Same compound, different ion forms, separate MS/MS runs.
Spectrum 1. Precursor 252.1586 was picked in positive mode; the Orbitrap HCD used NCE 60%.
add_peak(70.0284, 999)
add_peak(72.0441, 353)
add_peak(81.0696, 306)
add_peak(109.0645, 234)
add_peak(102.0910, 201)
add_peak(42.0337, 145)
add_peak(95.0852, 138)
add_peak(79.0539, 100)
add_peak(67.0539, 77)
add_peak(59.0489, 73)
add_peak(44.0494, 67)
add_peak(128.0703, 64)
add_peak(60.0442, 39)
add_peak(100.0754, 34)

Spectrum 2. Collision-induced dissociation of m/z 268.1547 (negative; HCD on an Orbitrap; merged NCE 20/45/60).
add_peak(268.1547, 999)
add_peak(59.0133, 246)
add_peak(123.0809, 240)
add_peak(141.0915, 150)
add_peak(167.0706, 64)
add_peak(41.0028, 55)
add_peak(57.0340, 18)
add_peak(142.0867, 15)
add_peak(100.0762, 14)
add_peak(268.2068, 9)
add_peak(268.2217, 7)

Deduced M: 269.1619 from 252.1586 as [M+H-H2O]+; 269.1620 from 268.1547 as [M-H]-.
1. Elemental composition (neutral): C14H23NO4
2. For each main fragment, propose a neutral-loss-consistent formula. from the [M-H]- precursor, 167.0706 C9H11O3-, 141.0915 C8H13O2-, 123.0809 C8H11O-, 59.0133 C2H3O2-, 41.0028 C2HO-
3. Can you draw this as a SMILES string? CC1COCCN1C(=O)CC1(CC(=O)O)CCCC1
